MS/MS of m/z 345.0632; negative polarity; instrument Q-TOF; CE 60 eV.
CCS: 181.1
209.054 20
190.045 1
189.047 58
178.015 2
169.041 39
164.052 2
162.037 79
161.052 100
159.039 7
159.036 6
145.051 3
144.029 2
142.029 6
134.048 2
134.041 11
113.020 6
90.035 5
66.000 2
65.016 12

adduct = [M-H]-
neutral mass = 346.0700
formula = C16H12F2N4OS
fragments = 162.037 C9H5FNO-, 142.029 C9H4NO-, 134.041 C8H5FN-, 113.020 C6H3F2-
groups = amide, benzene ring, pyridine, aryl fluoride
smiles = O=C(CCc1cccc(F)c1F)Nc1nnc(-c2ccccn2)s1
